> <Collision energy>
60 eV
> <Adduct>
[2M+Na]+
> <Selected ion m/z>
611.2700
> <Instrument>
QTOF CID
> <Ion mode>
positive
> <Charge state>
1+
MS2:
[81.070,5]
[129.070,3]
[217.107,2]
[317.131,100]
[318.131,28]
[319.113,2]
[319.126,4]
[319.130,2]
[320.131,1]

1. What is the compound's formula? C15H22N2O2S
2. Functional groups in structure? amide; thioether
3. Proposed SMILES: CSC1CCCCC1NC(=O)c1onc2c1CCCC2
4. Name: rac-N-[(1R,2R)-2-(methylsulfanyl)cyclohexyl]-4,5,6,7-tetrahydro-2,1-benzoxazole-3-carboxamide
